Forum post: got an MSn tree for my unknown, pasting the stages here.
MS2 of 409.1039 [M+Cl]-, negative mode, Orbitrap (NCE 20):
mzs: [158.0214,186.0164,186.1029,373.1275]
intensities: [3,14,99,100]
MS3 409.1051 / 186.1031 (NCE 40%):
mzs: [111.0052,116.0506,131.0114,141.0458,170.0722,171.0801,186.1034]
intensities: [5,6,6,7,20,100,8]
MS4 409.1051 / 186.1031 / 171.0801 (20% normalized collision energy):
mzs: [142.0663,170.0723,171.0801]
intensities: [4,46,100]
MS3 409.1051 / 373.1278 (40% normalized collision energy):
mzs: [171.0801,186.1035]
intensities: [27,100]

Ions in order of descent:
C19H17ClF3N4O-, minus C8H5ClF3NO gives C11H12N3-, minus CH3 gives C10H9N3-
C19H17ClF3N4O-, minus ClH gives C19H16F3N4O-
Formula: C19H17F3N4O
Smiles: Cc1nn(C)c(NC(=O)NCc2cc(F)c(F)c(F)c2)c1-c1ccccc1
